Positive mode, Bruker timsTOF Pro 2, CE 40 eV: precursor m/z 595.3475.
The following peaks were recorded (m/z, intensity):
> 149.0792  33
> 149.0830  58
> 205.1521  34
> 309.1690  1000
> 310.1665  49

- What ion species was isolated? [2M+Na]+
- Formula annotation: C16H22N4O
- Which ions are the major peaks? 309.1690 C16H22N4NaO+, 149.0792 C5H10N4Na+
- Connectivity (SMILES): CN(Cc1cccc2c1OC(C)(C)C2)Cc1nncn1C
